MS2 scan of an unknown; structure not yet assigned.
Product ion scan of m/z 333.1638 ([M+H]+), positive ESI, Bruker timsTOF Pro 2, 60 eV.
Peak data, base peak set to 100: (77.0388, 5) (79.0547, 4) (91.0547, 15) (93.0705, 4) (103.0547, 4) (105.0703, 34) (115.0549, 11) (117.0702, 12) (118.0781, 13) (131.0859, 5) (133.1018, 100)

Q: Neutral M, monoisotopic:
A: 332.1558
Q: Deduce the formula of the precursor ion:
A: C18H25N2O2S+
Q: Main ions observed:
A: 133.1018 C10H13+, 118.0781 C9H10+, 117.0702 C9H9+, 105.0703 C8H9+, 91.0547 C7H7+
Q: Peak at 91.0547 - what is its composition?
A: C7H7+
Q: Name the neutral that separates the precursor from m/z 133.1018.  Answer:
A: C8H12N2O2S
Q: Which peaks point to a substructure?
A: 91.0547 = benzyl/tropylium; 77.0388 = phenyl
Q: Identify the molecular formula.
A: C18H24N2O2S
Q: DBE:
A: 8
Q: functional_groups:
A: secondary amine; sulfonamide; benzene ring
Q: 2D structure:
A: Cc1cc(C)c(CNCCc2ccc(S(N)(=O)=O)cc2)c(C)c1
